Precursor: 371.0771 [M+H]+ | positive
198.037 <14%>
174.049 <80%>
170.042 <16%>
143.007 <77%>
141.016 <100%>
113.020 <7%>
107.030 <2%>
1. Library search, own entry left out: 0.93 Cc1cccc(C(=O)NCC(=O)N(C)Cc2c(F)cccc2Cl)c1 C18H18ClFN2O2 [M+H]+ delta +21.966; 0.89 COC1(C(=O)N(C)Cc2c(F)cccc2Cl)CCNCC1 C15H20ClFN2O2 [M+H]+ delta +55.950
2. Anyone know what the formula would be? C17H14ClF3N2O2
3. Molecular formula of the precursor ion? C17H15ClF3N2O2+
4. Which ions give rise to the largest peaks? 198.037 C9H6F2NO2+
5. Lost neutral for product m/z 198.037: C8H9ClFN
6. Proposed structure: CN(Cc1c(F)cccc1Cl)C(=O)CNC(=O)c1ccc(F)cc1F
7. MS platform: Bruker timsTOF Pro 2
8. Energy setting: stepped 20/40/60 eV
9. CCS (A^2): 177.3
